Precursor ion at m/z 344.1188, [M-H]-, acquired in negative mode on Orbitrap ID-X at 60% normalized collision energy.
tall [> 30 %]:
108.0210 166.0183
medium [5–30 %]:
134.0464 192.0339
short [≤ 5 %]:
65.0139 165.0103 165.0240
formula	C16H19N5O2S
class	Purines and purine derivatives
smiles	CCCOc1ccc(OCCSc2nc3ncnc(N)c3[nH]2)cc1
